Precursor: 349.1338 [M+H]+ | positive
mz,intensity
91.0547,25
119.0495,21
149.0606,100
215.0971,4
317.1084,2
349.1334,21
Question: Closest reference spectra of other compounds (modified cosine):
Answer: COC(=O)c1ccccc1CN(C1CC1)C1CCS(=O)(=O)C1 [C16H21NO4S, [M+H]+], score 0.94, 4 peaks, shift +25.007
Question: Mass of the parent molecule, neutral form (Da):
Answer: 348.1256
Question: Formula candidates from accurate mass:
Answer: C16H26ClO4P (+2.3 ppm), C16H20N4O3S (+2.6 ppm), C11H21ClN8OS (+5.1 ppm), C10H21N8O2PS (+5.6 ppm); 87 CHNOPSFCl formulas within 10 ppm
Question: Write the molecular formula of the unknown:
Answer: C16H20N4O3S
Question: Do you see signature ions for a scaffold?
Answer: 91.0547 = benzyl/tropylium
Question: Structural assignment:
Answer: c1ccc(C(=O)OC)c(CSc2nnc(N3CCOCC3)n2C)c1
Question: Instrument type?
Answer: Bruker timsTOF Pro 2
Question: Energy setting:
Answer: stepped 20/40/60 eV
Question: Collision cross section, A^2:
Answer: 181.1
